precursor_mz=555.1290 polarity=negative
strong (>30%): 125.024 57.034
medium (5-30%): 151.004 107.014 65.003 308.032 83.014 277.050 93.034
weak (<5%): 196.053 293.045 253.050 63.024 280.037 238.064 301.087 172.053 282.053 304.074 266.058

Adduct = [M-H]-
Formula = C31H24O10
Precursor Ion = C31H23O10-
Fragments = 151.004 C7H3O4-; 125.024 C6H5O3-; 107.014 C6H3O2-; 65.003 C4HO-; 57.034 C3H5O-
Np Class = Shikimates and Phenylpropanoids > Flavonoids
Name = Sikokianin C
Smiles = COc1ccc(C2Oc3cc(O)cc(O)c3C(=O)C2C2C(=O)c3c(O)cc(O)cc3OC2c2ccc(O)cc2)cc1
Instrument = Orbitrap ID-X
Collision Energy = NCE 60
